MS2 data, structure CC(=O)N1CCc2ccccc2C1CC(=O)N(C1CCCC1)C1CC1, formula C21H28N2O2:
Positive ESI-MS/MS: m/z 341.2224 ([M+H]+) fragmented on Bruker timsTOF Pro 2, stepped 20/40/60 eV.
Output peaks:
105.0707 (3, C8H9+), 117.0581 (3, C8H7N+), 132.0817 (100, C9H10N+), 174.0923 (55, C11H12NO+), 216.1028 (26, C13H14NO2+), 341.2219 (3, C21H29N2O2+)
